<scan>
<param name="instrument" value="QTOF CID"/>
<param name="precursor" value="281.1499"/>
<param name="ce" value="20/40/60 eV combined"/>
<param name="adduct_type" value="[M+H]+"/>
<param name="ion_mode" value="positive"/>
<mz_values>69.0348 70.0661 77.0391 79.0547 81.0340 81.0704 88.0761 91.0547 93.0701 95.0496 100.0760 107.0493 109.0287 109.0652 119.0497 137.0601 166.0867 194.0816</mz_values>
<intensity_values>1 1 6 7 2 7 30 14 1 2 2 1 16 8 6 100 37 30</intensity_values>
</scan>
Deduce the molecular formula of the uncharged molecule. C14H20N2O4. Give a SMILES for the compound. CC(C)c1ccoc1C(=O)NCC(=O)N1CCOCC1.
